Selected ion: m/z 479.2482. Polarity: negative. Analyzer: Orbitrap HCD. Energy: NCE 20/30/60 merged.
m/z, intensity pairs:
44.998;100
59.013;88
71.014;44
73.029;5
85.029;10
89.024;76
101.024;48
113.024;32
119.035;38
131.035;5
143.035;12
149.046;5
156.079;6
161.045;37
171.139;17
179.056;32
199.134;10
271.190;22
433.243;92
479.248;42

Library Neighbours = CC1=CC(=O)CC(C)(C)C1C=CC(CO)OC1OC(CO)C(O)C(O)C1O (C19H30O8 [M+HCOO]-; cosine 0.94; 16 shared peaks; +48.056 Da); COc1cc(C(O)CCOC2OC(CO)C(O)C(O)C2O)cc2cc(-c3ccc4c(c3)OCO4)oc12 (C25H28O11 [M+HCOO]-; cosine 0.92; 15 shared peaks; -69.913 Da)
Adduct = [M+HCOO]-
Formula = C21H38O9
Class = Lipids and lipid-like molecules > Prenol lipids
Smiles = CC(C)CCC1(O)C(=O)C(C)(C)C(OC2OC(CO)C(O)C(O)C2O)C(C)(C)C1O
